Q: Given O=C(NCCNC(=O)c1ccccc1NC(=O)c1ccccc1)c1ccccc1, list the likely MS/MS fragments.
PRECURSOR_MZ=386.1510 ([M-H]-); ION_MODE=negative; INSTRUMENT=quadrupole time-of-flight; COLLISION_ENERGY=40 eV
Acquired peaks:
m_z: [120.046, 163.087, 194.061, 196.077, 221.072, 239.083, 267.115]
RelativeIntensity: [10, 3, 3, 9, 100, 5, 3]
ann: ["C7H6NO-", "C9H11N2O-", "C13H8NO-", "C13H10NO-", "C14H9N2O-", "C14H11N2O2-", "C16H15N2O2-"]
